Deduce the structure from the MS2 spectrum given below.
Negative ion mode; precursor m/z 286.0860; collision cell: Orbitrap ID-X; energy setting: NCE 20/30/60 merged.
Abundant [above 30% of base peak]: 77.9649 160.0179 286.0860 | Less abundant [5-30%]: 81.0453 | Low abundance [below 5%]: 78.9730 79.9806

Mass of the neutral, [M-H]- basis: 286.0860 + 1.0073 = 287.0933 Da
Mass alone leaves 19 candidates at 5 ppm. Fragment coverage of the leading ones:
C9H19FNO6P -0.4 ppm, 55%
C8H15F2N3O6 +1.3 ppm, 66%
C11H17N3O4S -2.4 ppm, 100%
m/z 77.9649 fits C11H17N3O4S (as NO2S-) and rules out C8H15F2N3O6.
Scoring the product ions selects C11H17N3O4S (mass error -2.4 ppm, RDBE 5).
Fragment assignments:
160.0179 C4H6N3O2S-, loss of C7H10O2
81.0453 C4H5N2-, loss of C7H11NO4S
77.9649 NO2S-, loss of C11H16N2O2
This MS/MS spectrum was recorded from C1CCCC1(CNS(=O)(=O)c1cnn(C)c1)C(=O)O, which has the formula C11H17N3O4S.
